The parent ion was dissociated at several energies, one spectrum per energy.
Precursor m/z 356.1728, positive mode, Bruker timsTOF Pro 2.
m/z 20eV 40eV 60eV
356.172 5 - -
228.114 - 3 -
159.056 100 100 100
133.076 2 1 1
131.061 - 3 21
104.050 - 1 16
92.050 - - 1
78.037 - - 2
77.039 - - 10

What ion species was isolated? [M+H]+. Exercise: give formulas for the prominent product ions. 159.056 C9H7N2O+, 131.061 C8H7N2+. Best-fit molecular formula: C18H21N5O3. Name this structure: N-[(3S,4S)-4-[(1-ethyl-1H-pyrazol-4-yl)oxy]oxolan-3-yl]-5-methylpyrazolo[1,5-a]pyridine-3-carboxamide. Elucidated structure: CCn1cc(OC2COCC2NC(=O)c2cnn3ccc(C)cc23)cn1.
